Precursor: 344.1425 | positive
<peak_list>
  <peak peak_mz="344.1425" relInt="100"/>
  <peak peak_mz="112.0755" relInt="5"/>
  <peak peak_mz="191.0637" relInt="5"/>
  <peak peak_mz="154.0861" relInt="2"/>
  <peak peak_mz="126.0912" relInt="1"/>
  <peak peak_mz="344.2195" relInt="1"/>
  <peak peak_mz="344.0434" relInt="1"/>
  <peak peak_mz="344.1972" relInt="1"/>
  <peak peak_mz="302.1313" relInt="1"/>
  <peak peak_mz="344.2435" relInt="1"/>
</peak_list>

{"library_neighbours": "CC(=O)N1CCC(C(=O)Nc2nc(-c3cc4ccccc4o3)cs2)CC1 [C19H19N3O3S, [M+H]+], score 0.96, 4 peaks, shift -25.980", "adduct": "[M+H]+", "neutral_mass": "343.1354", "formula": "C18H21N3O2S", "smiles": "CC(=O)N1CCC(C(=O)NCc2ccnc(-c3cccs3)c2)CC1", "instrument": "Orbitrap ID-X", "collision_energy": "NCE 20%"}
